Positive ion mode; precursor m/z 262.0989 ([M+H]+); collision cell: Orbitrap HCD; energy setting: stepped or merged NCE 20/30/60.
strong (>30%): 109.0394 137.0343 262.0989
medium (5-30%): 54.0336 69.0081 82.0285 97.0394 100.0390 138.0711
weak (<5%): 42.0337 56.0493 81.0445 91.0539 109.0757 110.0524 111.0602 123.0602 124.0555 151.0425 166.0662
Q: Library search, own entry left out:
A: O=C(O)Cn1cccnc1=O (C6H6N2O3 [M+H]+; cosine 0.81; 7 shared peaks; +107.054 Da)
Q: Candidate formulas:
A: C14H16NO2P (-0.9 ppm), C13H12FN3O2 (+1.0 ppm), C8H15F4N3S (-2.5 ppm), C10H13F2N3O3 (-3.3 ppm), C10H16ClF4N (+3.4 ppm); 9 CHNOPSFCl formulas within 5 ppm
Q: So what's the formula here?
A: C13H12FN3O2
Q: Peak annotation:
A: 138.0711 C8H9FN+; 137.0343 C6H5N2O2+; 109.0394 C5H5N2O+
Q: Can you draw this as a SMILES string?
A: Cc1cc(NC(=O)Cn2cccnc2=O)ccc1F
